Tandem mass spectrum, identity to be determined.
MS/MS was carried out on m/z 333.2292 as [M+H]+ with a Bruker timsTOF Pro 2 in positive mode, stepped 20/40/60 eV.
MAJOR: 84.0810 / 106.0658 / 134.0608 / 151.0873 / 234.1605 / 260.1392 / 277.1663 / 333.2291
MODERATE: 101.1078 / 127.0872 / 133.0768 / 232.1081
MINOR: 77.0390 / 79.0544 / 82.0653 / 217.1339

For [M+H]+ the neutral molecule weighs 333.2292 - 1.0073 = 332.2219.
14 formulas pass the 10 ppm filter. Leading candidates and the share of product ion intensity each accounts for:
C18H28N4O2 +2.1 ppm, 100%
C13H29ClN8 +4.7 ppm, 69%
C11H25FN10O +6.7 ppm, 80%
C16H27F3N4 +9.5 ppm, 65%
C18H28N4O2 is favoured by the fragmentation data (+2.1 ppm; RDBE 7).
Working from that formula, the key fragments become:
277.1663 C14H21N4O2+, loss of butene (C4H8)
234.1605 C13H20N3O+, loss of C5H9NO
151.0873 C8H11N2O+, loss of C10H18N2O
134.0608 C8H8NO+, loss of C10H21N3O
84.0810 C5H10N+, loss of C13H19N3O2; tetrahydropyridinium (piperidine type)
Structure: Cc1ccc(CC(=O)NC2CCN(C(=O)NC(C)(C)C)CC2)cn1 (C18H28N4O2).
